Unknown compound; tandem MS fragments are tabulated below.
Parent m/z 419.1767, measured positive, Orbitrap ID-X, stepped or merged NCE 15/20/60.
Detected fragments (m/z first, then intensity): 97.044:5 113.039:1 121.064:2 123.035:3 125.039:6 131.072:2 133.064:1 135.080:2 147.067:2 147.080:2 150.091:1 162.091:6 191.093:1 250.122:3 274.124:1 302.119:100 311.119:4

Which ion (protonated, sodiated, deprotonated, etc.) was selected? [M+H]+
Deduce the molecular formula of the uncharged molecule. C25H23FN2O3
Notes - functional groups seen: amide; methoxy; benzene ring; indole; aryl fluoride
Structure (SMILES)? COc1ccc(C(CNC(=O)COc2ccc(F)cc2)c2c[nH]c3ccccc23)cc1
